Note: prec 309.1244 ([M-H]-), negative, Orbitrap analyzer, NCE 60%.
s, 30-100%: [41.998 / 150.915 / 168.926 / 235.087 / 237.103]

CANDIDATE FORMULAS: C18H18N2O3 (-0.2 ppm), C10H20ClFN6O2 (-1.1 ppm), C6H18F4N8S (+1.8 ppm), C13H21F3N2OS (-3.2 ppm), C12H24Cl2N4O (-3.4 ppm); 20 CHNOPSFCl formulas within 5 ppm
FORMULA: C18H18N2O3
DIAGNOSTIC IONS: 41.998 = cyanate
RDBE: 11
SMILES: CCOC(=O)c1c(C)[nH]c(C=C2C(=O)Nc3ccccc32)c1C
NAME: VEGF Receptor 2 Kinase Inhibitor I
